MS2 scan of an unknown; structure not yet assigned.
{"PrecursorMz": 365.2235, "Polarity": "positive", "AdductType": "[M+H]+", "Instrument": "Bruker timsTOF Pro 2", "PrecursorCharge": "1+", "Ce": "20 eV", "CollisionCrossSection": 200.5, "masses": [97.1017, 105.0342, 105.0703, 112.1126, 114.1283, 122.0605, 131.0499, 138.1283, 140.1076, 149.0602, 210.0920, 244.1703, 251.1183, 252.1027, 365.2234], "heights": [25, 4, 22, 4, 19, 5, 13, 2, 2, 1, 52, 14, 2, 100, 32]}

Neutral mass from [M+H]+: 365.2235 - 1.0073 = 364.2162 Da.
Accurate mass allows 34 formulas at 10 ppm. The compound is C23H28N2O2 (+3.1 ppm, 11 rings plus double bonds).
Diagnostic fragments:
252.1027 C16H14NO2+, loss of C7H15N
210.0920 C14H12NO+, loss of C9H17NO
114.1283 C7H16N+, loss of C16H13NO2
105.0703 C8H9+, loss of C15H20N2O2
97.1017 C7H13+, loss of C16H16N2O2
Which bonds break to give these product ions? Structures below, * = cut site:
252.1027 *C(=O)CC(NC(=O)c1ccccc1)c1ccccc1
210.0920 *C(NC(=O)c1ccccc1)c1ccccc1
114.1283 *NC1CCCCCC1
105.0703 *CC(*)c1ccccc1
The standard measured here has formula C23H28N2O2 and structure O=C(CC(NC(=O)c1ccccc1)c1ccccc1)NC1CCCCCC1.
